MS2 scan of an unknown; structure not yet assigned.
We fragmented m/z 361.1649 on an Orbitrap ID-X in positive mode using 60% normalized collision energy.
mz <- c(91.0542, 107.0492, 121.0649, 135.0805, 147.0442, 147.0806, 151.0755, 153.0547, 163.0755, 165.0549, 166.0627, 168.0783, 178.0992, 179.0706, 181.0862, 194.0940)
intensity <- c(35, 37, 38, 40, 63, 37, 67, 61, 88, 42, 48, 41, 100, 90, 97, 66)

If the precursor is [M+H]+, then M = 361.1649 - 1.0073 = 360.1576 Da.
39 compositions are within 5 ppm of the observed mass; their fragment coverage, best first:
C20H24O6 +0.9 ppm, 100%
C13H24N6O4S -1.0 ppm, 100%
C18H26F2O3S +1.5 ppm, 100%
Result: C20H24O6 (+0.9 ppm, RDBE 9). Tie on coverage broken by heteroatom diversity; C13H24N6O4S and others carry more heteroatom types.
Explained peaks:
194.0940 C11H14O3+, loss of C9H11O3
181.0862 C10H13O3+, loss of C10H12O3
179.0706 C10H11O3+, loss of C10H14O3
178.0992 C11H14O2+, loss of C9H11O4
163.0755 C10H11O2+, loss of C10H14O4
151.0755 C9H11O2+, loss of C11H14O4
147.0442 C9H7O2+, loss of C11H18O4
Taken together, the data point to COc1cc(C=O)ccc1OC(C)Cc1cc(OC)c(OC)c(OC)c1 (C20H24O6).
